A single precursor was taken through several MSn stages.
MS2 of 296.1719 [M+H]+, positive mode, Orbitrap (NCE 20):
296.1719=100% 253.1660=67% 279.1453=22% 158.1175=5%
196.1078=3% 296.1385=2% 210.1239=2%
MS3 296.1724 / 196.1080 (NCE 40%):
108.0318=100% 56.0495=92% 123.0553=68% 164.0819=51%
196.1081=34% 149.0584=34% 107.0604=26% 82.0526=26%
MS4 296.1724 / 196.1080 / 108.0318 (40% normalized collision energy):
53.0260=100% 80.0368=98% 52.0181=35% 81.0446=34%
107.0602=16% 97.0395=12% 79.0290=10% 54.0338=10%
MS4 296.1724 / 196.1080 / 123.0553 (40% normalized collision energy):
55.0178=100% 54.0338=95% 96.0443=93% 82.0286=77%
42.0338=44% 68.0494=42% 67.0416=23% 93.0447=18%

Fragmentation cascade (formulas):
C13H22N5O3+, minus C4H8N2O gives C9H14N3O2+, minus C4H10NO gives C5H4N2O+
C13H22N5O3+, minus C4H8N2O gives C9H14N3O2+, minus C3H7NO gives C6H7N2O+
- Give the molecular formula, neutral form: C13H21N5O3
- Structure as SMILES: COCc1nc(OC)cc(N2CCCN(C(N)=O)CC2)n1
